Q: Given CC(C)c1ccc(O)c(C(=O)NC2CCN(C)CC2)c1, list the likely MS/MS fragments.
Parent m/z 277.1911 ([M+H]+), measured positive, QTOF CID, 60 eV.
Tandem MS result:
**S, above 30% of base peak** 91.0544 [C7H7+]	163.0760 [C10H11O2+]	98.0968 [C6H12N+]	107.0496	120.0573 [C8H8O+]	77.0384 [C6H5+]	115.0545 [C9H7+]	79.0543 [C6H7+]
CCS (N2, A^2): 172.4
